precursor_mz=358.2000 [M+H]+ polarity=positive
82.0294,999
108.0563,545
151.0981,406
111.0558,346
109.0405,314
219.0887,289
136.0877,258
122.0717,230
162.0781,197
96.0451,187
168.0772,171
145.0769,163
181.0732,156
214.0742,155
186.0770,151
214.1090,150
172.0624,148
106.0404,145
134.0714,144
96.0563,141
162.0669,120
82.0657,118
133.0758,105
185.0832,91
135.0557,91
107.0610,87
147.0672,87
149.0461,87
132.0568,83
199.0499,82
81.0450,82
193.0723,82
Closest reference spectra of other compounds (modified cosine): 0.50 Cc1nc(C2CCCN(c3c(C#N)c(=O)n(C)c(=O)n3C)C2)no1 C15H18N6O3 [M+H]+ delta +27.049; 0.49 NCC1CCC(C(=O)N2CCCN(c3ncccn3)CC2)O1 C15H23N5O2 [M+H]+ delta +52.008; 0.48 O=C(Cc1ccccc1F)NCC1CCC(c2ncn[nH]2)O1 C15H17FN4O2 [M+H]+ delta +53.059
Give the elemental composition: C17H23N7O2
Suggested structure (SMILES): CC(C)n1cnnc1C1CCN(c2c(C#N)c(=O)n(C)c(=O)n2C)CC1
Instrument: Bruker timsTOF Pro 2
Collision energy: 60 eV
CCS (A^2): 185.7
